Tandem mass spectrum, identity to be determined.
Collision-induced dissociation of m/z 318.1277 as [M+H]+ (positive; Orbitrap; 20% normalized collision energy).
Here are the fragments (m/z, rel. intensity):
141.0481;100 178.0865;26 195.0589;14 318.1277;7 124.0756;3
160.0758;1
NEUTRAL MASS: 317.1198
FORMULA: C16H19N3O2S
GROUPS: amide; methoxy; thioether; benzene ring; pyrimidine
SMILES: COc1ccccc1NC(=O)CCSc1nc(C)cc(C)n1
